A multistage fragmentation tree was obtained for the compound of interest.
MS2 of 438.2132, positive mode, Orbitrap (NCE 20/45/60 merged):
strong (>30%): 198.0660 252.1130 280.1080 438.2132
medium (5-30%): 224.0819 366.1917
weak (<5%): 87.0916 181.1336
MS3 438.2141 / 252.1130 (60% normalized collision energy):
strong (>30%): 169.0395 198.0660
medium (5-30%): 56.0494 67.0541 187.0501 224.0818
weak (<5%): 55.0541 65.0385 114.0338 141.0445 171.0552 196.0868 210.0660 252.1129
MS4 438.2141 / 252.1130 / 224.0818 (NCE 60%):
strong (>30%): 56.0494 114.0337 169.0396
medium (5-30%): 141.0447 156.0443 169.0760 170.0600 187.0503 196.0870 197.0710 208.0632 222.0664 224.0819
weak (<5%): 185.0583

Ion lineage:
C23H28N5O4+, minus C8H14N2O3 gives C15H14N3O+, minus C2H4 gives C13H10N3O+
Which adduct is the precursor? [M+H]+
Formula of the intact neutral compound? C23H27N5O4
Proposed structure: CCOC(=O)N1CCN(C(=O)C2CCN(c3ncnc4c3oc3ccccc34)CC2)CC1
